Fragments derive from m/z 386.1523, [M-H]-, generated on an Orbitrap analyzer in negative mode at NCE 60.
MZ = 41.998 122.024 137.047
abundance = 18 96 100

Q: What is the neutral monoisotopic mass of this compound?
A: 387.1594
Q: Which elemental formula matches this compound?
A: C20H22FN3O4
Q: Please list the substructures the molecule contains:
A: lactam, methoxy, urea, benzene ring, aryl fluoride
Q: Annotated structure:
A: COc1cccc(NC(=O)NCC2CC(=O)N(c3ccc(F)cc3)C2)c1OC
